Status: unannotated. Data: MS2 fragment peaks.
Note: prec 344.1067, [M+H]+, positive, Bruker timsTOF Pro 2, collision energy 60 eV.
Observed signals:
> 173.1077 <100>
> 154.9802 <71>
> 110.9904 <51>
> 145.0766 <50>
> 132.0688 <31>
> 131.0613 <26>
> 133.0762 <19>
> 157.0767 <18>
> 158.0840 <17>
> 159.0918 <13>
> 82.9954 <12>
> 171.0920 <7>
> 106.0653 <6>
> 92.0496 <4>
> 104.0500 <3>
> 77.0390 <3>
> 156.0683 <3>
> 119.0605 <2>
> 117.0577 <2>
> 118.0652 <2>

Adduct [M+H]+ -> M = 344.1067 - 1.0073 = 343.0994 Da
Of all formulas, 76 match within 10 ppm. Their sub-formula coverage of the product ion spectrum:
C17H17N3O3S +1.1 ppm, 100%
C15H19F2N3S2 +1.7 ppm, 100%
C14H15F2N3O5 +4.2 ppm, 100%
While C17H17N3O3S and C15H19F2N3S2 explain an equal share of the peaks, the assignment goes to C17H17N3O3S (+1.1 ppm, RDBE 11).
How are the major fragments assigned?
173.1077 C11H13N2+, loss of C6H5NO3S
154.9802 C6H3O3S+, loss of C11H15N3
145.0766 C9H9N2+, loss of C8H9NO3S
133.0762 C8H9N2+, loss of C9H9NO3S
132.0688 C8H8N2+, loss of C9H10NO3S
131.0613 C8H7N2+, loss of C9H11NO3S
110.9904 C5H3OS+, loss of C12H15N3O2
Compound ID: 5-{[3-(1-methyl-1H-1,3-benzodiazol-2-yl)propyl]carbamoyl}thiophene-2-carboxylic acid; molecular formula C17H17N3O3S; SMILES Cn1c(CCCNC(=O)c2ccc(C(=O)O)s2)nc2ccccc21
